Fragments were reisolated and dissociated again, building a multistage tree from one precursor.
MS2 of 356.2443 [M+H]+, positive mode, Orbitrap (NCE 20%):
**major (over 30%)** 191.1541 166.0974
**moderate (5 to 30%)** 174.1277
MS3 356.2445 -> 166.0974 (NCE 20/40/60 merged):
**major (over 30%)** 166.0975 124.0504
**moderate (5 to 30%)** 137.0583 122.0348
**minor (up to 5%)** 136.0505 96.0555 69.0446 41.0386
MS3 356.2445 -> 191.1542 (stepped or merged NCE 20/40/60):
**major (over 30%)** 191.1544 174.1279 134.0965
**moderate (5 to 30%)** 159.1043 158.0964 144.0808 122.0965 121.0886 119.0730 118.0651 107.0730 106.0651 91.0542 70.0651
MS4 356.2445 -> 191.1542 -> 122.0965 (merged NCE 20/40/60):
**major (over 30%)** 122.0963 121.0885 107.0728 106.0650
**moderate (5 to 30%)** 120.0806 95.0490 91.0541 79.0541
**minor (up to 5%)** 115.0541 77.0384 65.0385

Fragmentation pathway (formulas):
C20H30N5O+ -(C12H18N2)-> C8H12N3O+
C20H30N5O+ -(C8H11N3O)-> C12H19N2+ -(C4H7N)-> C8H12N+
FORMULA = C20H29N5O
SMILES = CCCc1cc(NC(=O)N2Cc3ccccc3N(C)CC2CC)n(C)n1
